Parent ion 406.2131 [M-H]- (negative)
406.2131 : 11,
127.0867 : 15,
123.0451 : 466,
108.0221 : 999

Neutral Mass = 407.2209
Formula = C24H29N3O3
Precursor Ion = C24H28N3O3-
Fragments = 123.0451 C7H7O2-
Smiles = COc1ccc(OCCN2CCN(C(=O)CCc3c[nH]c4ccccc34)CC2)cc1
Instrument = Bruker timsTOF Pro 2
Collision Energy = 40 eV
Ccs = 199.2
